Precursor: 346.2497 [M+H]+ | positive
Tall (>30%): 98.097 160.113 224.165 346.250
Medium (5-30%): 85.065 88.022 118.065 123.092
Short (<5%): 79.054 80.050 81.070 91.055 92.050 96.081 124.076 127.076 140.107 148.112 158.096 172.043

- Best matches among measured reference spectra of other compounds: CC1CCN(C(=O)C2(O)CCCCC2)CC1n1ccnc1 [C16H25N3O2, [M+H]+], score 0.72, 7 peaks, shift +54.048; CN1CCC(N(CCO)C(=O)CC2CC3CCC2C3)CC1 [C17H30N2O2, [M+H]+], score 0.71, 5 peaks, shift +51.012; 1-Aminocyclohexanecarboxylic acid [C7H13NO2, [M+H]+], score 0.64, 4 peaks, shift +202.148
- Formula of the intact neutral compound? C20H31N3O2
- State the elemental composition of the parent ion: C20H32N3O2+
- Tentative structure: CN(Cc1ccccn1)C1CCCN(C(=O)CC2CCCCO2)CC1
- MS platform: Bruker timsTOF Pro 2
- CE: stepped 20/40/60 eV
- Collision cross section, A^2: 180.6
